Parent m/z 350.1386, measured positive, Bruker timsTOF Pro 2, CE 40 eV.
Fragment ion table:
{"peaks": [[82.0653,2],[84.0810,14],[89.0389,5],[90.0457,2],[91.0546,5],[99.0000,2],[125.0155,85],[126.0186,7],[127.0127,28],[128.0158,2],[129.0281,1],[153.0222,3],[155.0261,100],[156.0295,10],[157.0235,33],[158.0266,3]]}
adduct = [M+H]+
formula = C16H20ClN5O2
smiles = COc1cc(Cl)ccc1CNC(=O)c1cn(C2CCNCC2)nn1
